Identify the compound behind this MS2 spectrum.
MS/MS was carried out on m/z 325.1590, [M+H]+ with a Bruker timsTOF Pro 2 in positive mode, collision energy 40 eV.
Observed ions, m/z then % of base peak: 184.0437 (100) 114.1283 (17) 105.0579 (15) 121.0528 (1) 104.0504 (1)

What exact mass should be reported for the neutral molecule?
324.1508
Elemental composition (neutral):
C16H24N2O3S
Which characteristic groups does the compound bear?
amide; sulfone; aniline nitrogen; benzene ring
Output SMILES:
CC1CCCN(C(=O)CNc2ccc(S(C)(=O)=O)cc2)CC1
Putative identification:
2-[(4-methanesulfonylphenyl)amino]-1-(4-methylazepan-1-yl)ethan-1-one
